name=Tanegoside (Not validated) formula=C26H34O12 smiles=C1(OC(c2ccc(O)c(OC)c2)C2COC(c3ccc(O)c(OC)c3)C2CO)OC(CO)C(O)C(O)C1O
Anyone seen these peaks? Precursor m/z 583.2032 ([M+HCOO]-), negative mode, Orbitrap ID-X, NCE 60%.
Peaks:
# +++ (> 30 %)
59.0135 / 71.0135
# ++ (5–30 %)
151.0399 / 136.0164 / 89.0240 / 101.0241 / 85.0291 / 113.0242
# + (≤ 5 %)
95.0137
